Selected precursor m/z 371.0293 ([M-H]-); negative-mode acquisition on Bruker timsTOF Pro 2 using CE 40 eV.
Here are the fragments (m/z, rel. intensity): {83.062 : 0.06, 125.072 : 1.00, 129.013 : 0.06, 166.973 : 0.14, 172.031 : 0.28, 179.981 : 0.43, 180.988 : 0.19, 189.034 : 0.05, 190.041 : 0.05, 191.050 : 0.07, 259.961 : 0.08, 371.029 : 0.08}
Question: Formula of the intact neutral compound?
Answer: C15H17ClN2O3S2
Question: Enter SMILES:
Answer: CC(=O)N1CCC(NS(=O)(=O)c2c(C)sc3ccc(Cl)cc23)C1
